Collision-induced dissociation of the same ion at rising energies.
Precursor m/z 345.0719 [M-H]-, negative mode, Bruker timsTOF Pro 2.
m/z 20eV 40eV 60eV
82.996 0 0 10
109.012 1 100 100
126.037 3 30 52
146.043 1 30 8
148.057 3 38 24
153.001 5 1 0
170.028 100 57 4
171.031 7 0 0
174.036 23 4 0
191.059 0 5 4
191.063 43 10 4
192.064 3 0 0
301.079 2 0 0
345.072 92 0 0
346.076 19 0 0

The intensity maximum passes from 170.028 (C7H8NO2S-) at low energy to 109.012 (C6H5S-) at high energy.
{"fragments": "191.063 C10H8FN2O-, 174.036 C10H5FNO-, 170.028 C7H8NO2S-, 148.057 C9H7FN-, 146.043 C9H5FN-, 109.012 C6H5S-", "formula": "C17H15FN2O3S", "smiles": "O=C(O)CC(NC(=O)Cc1c[nH]c2ccc(F)cc12)c1cccs1"}
